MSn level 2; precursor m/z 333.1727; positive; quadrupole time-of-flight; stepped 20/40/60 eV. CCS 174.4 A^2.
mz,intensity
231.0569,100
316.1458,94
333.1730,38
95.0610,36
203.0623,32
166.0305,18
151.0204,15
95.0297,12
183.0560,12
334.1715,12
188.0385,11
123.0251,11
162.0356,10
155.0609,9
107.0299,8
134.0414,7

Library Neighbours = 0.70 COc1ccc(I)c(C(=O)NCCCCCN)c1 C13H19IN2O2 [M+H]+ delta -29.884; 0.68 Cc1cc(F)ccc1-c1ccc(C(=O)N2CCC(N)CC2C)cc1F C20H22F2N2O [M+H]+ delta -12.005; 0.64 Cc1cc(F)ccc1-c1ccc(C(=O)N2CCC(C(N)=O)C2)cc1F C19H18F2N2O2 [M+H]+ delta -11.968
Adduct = [M+H]+
Formula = C17H21FN4O2
Fragments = 316.1458 C17H19FN3O2+, 203.0623 C11H8FN2O+, 166.0305 C8H5FNO2+, 151.0204 C8H4FO2+, 95.0297 C6H4F+
Rdbe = 9
Smiles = C(=O)(c1cc(C(N)=O)ccc1F)N(Cc1cnn(C)c1)CC(C)C
